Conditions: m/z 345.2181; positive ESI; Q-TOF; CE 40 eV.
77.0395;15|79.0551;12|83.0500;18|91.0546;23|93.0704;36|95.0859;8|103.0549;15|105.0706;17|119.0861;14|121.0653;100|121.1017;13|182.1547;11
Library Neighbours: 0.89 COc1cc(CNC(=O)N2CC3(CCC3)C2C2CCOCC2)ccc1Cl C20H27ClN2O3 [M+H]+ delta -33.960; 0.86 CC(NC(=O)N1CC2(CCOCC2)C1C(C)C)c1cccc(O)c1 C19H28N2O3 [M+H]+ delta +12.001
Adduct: [M+H]+
Formula: C20H28N2O3
Fragments: 121.0653 C8H9O+; 105.0706 C8H9+; 93.0704 C7H9+; 91.0546 C7H7+; 83.0500 C5H7O+
Rdbe: 8
Groups: phenol, urea, benzene ring
Smiles: CC(NC(=O)N1CC2(CCC2)C1C1CCOCC1)c1cccc(O)c1
Name: N-[(1S)-1-(3-hydroxyphenyl)ethyl]-1-(oxan-4-yl)-2-azaspiro[3.3]heptane-2-carboxamide
